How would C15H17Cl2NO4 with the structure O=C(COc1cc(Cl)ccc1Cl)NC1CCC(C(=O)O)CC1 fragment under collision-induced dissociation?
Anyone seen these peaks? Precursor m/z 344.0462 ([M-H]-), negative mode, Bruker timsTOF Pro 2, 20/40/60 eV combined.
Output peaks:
124.9794 43 C6H2ClO-
125.0603 39 C7H9O2-
159.9729 188
160.9574 999 C6H3Cl2O-
182.0009 35 C8H5ClNO2-
217.9778 135 C8H6Cl2NO2-
344.0466 237 C15H16Cl2NO4-
